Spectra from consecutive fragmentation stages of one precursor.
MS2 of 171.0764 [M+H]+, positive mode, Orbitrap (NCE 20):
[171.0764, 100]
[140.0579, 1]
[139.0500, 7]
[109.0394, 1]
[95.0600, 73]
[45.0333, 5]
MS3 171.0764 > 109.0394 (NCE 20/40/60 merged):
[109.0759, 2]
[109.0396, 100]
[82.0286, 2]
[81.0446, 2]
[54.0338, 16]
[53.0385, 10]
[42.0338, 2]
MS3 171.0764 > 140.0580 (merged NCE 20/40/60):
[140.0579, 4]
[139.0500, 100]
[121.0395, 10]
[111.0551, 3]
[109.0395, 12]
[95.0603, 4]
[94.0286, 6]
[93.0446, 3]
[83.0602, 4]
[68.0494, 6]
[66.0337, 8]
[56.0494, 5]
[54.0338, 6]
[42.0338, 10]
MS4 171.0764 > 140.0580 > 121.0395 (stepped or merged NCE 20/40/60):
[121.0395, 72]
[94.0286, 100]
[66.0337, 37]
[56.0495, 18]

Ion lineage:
C7H11N2O3+ -(C2H6O2)-> C5H5N2O+
C7H11N2O3+ -(CH3O)-> C6H8N2O2+ -(H3O)-> C6H5N2O+
Formula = C7H10N2O3
Smiles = COCc1nn(C)cc1C(=O)O
Name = 3-(methoxymethyl)-1-methyl-1H-pyrazole-4-carboxylic acid
